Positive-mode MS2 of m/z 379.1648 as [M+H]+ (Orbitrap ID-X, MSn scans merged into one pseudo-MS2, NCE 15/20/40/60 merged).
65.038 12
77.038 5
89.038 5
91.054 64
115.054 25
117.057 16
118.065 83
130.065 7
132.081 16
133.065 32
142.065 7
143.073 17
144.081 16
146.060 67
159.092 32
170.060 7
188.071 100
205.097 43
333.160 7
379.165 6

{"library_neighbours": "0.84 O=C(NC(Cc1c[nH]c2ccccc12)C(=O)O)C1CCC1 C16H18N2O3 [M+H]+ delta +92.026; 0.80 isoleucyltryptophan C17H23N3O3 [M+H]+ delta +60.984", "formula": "C22H22N2O4", "fragments": "205.097 C11H13N2O2+; 188.071 C11H10NO2+; 146.060 C9H8NO+; 118.065 C8H8N+; 91.054 C7H7+", "class": "Organic acids and derivatives / Carboxylic acids and derivatives", "groups": "carboxylic acid; amide; benzene ring; indole", "smiles": "O=C(CCc1ccc2c(c1)CCO2)NC(Cc1c[nH]c2ccccc12)C(=O)O"}
